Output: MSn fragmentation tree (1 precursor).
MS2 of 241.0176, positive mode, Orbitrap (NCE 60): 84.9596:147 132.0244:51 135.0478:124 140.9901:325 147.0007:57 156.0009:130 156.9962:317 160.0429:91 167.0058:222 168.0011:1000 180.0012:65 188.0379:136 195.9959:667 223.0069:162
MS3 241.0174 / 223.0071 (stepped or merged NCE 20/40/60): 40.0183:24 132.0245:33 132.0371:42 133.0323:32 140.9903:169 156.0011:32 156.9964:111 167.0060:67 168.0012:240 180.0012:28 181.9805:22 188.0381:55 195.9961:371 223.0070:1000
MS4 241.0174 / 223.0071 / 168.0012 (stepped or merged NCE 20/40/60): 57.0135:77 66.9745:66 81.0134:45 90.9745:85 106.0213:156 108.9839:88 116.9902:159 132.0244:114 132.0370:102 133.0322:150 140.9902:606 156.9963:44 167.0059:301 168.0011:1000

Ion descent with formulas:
C10H7ClFN2O2+, minus H2O gives C10H5ClFN2O+, minus C2HNO gives C8H4ClFN+
ADDUCT	[M+H]+
FORMULA	C10H6ClFN2O2
SMILES	O=C(O)c1cn[nH]c1-c1ccc(F)c(Cl)c1
NAME	3-(3-chloro-4-fluorophenyl)-1H-pyrazole-4-carboxylic acid
